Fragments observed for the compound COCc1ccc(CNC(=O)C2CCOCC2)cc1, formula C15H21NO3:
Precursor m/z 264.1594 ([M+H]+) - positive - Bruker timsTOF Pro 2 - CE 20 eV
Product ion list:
85.0653 3 C5H9O+
105.0706 9 C8H9+
113.0601 3 C6H9O2+
120.0811 6 C8H10N+
135.0813 100 C9H11O+
232.1334 54 C14H18NO2+
CCS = 167.8
